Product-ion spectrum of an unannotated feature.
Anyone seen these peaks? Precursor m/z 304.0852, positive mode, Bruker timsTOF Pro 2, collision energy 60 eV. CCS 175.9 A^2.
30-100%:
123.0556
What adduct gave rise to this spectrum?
[M+H-NH3]+
What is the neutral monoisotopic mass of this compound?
320.1040
The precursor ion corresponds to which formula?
C15H15ClN3O2+
Which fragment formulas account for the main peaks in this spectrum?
123.0556 C6H7N2O+
What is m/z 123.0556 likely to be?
C6H7N2O+
Which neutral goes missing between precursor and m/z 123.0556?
C9H8ClNO
Provide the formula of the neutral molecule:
C15H17ClN4O2
Equivalents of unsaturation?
9
Detected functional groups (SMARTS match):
amide; benzene ring; pyrazole; aryl chloride
Canonical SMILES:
Cc1c(C(=O)NC(C)(C(N)=O)c2cccc(Cl)c2)cnn1C
Identify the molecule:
2-(3-chlorophenyl)-2-[(1,5-dimethyl-1H-pyrazol-4-yl)formamido]propanamide
